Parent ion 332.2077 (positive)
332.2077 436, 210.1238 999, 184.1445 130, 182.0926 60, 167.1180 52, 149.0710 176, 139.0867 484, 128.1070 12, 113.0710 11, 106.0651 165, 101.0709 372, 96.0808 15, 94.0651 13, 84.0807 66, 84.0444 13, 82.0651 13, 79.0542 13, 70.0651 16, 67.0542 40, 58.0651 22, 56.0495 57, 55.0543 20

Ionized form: [M+H]+
From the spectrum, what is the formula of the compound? C17H25N5O2
Hallmark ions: 84.0807 = tetrahydropyridinium (piperidine type)
Proposed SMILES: Cc1ncccc1CNC(=O)N1CCC(N2CCCNC2=O)CC1
MS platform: Orbitrap ID-X
CE: stepped or merged NCE 20/30/60
